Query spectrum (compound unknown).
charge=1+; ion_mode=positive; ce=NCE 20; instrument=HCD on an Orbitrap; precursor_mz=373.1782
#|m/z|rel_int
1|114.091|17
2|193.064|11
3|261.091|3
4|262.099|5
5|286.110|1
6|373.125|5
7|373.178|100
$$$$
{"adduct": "[M+H]+", "formula": "C17H28N2O5S", "smiles": "CCOc1cc(S(=O)(=O)NCCN2CCOCC2)c(OCC)cc1C", "name": "2,5-diethoxy-4-methyl-N-[2-(4-morpholinyl)ethyl]benzenesulfonamide"}
